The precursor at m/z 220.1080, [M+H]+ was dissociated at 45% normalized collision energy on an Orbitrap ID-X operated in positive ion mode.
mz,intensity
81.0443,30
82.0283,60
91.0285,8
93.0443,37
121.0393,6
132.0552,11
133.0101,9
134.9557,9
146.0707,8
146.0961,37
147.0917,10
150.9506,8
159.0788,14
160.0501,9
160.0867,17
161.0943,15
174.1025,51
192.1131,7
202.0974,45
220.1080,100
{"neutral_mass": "219.1008", "neutral_losses": "H2O (water) to 202.0974, CH2O2 (formic acid (or H2O + CO)) to 174.1025", "formula": "C11H13N3O2", "rdbe": "7", "smiles": "Cc1ccc(C)n1-c1c(C(=O)O)cnn1C", "name": "5-(2,5-dimethyl-1H-pyrrol-1-yl)-1-methyl-1H-pyrazole-4-carboxylic acid"}
